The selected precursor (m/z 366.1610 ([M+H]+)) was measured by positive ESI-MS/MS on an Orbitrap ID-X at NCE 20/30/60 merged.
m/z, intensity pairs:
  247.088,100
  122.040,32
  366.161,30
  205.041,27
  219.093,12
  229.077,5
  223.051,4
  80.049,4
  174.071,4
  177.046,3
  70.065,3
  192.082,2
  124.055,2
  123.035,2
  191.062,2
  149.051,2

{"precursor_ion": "C21H21FN3O2+", "fragments": "247.088 C13H12FN2O2+, 229.077 C13H10FN2O+, 219.093 C12H12FN2O+, 205.041 C10H6FN2O2+, 177.046 C9H6FN2O+", "formula": "C21H20FN3O2", "smiles": "CCCOc1cn(-c2ccc(F)cc2)nc1C(=O)N1CCc2ccccc21"}
